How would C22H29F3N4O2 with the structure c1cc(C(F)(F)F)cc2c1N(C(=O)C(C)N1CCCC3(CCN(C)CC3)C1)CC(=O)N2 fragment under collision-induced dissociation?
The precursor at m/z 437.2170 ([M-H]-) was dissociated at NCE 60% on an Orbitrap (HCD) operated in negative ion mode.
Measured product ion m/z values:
m/z 41.9981; 0.03 | 167.0425; 0.04 | 185.0332; 0.13 | 188.1080; 0.10 | 195.0375; 0.14 | 201.0283; 0.24 | 213.0283; 1.00 | 214.0361; 0.47 | 215.0439; 0.13 | 242.0311; 0.12 | 243.0386; 0.05 | 246.0258; 0.03 | 437.2191; 0.05
